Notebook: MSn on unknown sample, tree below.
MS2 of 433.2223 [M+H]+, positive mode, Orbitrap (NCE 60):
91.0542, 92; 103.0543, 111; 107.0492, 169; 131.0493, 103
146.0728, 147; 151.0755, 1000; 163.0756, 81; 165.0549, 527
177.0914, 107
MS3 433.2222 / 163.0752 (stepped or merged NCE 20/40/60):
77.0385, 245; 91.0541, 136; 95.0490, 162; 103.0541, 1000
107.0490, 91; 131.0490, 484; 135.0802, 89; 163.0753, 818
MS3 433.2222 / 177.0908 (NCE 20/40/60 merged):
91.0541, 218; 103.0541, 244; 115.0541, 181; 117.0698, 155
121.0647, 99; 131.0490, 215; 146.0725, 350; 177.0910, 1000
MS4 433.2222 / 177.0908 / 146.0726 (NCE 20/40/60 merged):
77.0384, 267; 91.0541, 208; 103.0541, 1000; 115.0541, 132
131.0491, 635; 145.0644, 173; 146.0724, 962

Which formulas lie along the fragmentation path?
C24H33O7+, minus C14H22O5 gives C10H11O2+
C24H33O7+, minus C13H20O5 gives C11H13O2+, minus CH3O gives C10H10O+
What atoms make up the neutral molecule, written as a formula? C24H32O7. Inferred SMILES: COCC(Cc1ccc(OC)c(OC)c1)C(COC)Cc1cc(OC)c2c(c1)OCO2. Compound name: Niranthin. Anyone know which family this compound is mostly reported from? Phyllanthaceae.
